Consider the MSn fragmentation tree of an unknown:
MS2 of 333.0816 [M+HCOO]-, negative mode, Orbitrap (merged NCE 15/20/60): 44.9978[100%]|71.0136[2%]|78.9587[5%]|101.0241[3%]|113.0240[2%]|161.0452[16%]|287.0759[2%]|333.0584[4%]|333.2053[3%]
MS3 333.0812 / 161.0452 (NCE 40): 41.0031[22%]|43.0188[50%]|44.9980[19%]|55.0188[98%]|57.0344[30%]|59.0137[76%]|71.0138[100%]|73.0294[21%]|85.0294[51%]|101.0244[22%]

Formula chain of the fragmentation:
C13H17O10-, minus C7H8O5 gives C6H9O5-
1. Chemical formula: C12H16O8
2. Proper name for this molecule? Dianthoside
3. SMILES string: Cc1occc(=O)c1OC1OC(CO)C(O)C(O)C1O
